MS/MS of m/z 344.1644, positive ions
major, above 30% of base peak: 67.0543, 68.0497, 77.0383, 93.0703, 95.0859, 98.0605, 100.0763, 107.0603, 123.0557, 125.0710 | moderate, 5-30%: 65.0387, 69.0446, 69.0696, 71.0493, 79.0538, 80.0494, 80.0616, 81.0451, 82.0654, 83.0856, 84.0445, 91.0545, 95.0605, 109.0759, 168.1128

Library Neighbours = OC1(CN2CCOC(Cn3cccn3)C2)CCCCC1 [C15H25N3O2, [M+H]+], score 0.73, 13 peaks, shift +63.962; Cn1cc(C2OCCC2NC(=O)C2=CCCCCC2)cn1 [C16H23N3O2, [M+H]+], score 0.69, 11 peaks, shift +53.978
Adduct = [M+H]+
Candidate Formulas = C15H25N3O4S (+1.6 ppm), C17H27Cl2N3 (-3.1 ppm), C17H23F2NO4 (-7.0 ppm), C15H22FN3O5 (+8.1 ppm); 49 CHNOPSFCl formulas within 10 ppm
Formula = C15H25N3O4S
Groups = sulfonamide, morpholine, pyrazole
Name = 4-[(2-methyloxan-4-yl)methanesulfonyl]-2-[(1H-pyrazol-1-yl)methyl]morpholine
Smiles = CC1CC(CS(=O)(=O)N2CCOC(Cn3cccn3)C2)CCO1
Instrument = Bruker timsTOF Pro 2
Collision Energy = 60 eV
Ccs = 179.5
